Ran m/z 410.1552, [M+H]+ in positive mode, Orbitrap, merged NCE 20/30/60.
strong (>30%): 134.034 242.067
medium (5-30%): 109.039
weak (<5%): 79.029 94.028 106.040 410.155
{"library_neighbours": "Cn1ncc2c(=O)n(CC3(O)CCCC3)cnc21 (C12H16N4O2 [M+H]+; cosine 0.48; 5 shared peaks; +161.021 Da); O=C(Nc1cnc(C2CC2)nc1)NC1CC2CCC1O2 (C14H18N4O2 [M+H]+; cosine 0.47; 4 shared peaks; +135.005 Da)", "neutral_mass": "409.1474", "candidate_formulas": "C14H27F4N3O2S2 (-0.4 ppm), C17H18F3N7O2 (+1.3 ppm), C24H21F2NO3 (-2.5 ppm); 74 CHNOPSFCl formulas within 5 ppm", "formula": "C17H18F3N7O2", "smiles": "Cc1c(C(=O)N2CCN(CC(F)(F)F)CC2)cnn1-c1nn2cccc2c(=O)[nH]1"}
